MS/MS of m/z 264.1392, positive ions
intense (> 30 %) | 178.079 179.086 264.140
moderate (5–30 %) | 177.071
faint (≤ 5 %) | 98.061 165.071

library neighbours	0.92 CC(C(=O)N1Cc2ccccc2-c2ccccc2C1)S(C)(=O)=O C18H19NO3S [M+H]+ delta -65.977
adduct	[M+H-NH3]+
candidate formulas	C10H22ClFN6 (+2.2 ppm), C16H25O2P (-2.7 ppm), C18H20N2O (+3.2 ppm), C13H26FO3P (-6.7 ppm), C13H20F4N2 (+7.9 ppm); 14 CHNOPSFCl formulas within 10 ppm
formula	C18H20N2O
smiles	NCCCC(=O)N1Cc2ccccc2-c2ccccc2C1
name	4-amino-1-{9-azatricyclo[9.4.0.0,2,7]pentadeca-1(15),2,4,6,11,13-hexaen-9-yl}butan-1-one
instrument	Bruker timsTOF Pro 2
collision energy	20/40/60 eV combined
